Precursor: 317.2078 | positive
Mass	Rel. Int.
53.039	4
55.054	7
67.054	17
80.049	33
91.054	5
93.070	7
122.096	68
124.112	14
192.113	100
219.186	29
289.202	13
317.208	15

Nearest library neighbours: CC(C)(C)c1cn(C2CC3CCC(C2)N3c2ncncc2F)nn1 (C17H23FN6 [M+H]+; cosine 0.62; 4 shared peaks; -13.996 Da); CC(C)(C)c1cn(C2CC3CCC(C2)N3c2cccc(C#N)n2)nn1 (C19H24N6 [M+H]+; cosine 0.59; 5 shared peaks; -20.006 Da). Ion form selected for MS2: [M+H]+. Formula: C16H24N6O. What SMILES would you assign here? c1(CN2C3CCC2CC(n2cc(C(C)(C)C)nn2)C3)nnco1. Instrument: Orbitrap ID-X, MSn scans merged into one pseudo-MS2. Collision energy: NCE 20/30/40/60 merged.
